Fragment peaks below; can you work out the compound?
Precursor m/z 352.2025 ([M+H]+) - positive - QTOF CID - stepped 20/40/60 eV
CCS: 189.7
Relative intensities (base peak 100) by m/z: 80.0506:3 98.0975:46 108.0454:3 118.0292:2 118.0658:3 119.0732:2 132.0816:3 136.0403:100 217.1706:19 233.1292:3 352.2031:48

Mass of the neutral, [M+H]+ basis: 352.2025 - 1.0073 = 351.1952 Da
formula_candidates=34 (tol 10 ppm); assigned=C21H25N3O2; error=+1.6 ppm; rdbe=11
Breaking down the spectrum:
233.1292 C13H17N2O2+, loss of C8H9N
217.1706 C14H21N2+, loss of C7H5NO2
136.0403 C7H6NO2+, loss of C14H20N2
118.0658 C8H8N+, loss of C13H18N2O2
108.0454 C6H6NO+, loss of C15H20N2O
98.0975 C6H12N+, loss of C15H14N2O2
80.0506 C5H6N+, loss of C16H20N2O2
Pieces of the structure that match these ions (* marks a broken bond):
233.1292 *CC1CCN(C(=O)c2c[nH]c(=O)cc2C)CC1
217.1706 *N1CCC(CN2CCc3ccccc32)CC1
136.0403 *C(=O)c1c[nH]c(=O)cc1C
118.0658 *N1CCc2ccccc21
Assigned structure Cc1cc(=O)[nH]cc1C(=O)N1CCC(CN2CCc3ccccc32)CC1; molecular formula C21H25N3O2.
